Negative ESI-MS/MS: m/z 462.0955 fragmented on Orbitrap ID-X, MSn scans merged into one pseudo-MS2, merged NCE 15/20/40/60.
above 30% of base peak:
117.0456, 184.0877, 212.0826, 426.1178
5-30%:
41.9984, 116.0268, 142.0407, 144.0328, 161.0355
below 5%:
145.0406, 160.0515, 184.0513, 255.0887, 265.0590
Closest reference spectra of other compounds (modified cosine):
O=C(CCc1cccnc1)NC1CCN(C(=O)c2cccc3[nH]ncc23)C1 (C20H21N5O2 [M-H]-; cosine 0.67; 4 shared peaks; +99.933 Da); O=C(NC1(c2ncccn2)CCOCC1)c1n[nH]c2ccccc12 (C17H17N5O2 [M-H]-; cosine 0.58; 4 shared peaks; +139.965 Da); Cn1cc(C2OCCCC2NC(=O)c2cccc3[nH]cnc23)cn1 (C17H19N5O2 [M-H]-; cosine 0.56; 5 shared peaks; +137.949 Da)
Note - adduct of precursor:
[M+Cl]-
Formula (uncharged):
C21H16F3N5O2
Assign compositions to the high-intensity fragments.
426.1178 C21H15F3N5O2-; 212.0826 C12H10N3O-; 117.0456 C7H5N2-
How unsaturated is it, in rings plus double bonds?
15
Canonical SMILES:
O=C(c1n[nH]c2ccccc12)N1CCCC1c1nc(-c2cccc(C(F)(F)F)c2)no1
Identify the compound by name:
3-(2-{3-[3-(TRIFLUOROMETHYL)PHENYL]-1,2,4-OXADIAZOL-5-YL}PYRROLIDINE-1-CARBONYL)-1H-INDAZOLE
